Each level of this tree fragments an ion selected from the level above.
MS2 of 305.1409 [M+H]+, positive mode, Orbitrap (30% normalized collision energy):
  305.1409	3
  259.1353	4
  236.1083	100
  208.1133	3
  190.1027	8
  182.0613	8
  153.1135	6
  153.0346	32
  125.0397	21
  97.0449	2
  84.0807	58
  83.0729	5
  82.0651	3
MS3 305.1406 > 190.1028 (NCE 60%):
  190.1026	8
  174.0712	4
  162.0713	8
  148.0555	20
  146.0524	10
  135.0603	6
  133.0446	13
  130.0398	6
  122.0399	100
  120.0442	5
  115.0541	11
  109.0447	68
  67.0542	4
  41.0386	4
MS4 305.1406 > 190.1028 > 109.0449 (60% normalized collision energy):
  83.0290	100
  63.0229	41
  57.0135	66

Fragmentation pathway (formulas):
C15H18FN4O2+ -(C3H5N3O2)-> C12H13FN+ -(C5H7N)-> C7H6F+
1. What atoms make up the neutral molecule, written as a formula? C15H17FN4O2
2. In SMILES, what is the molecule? C(=O)(O)C(c1ccccc1F)N1CCCC(n2cncn2)C1
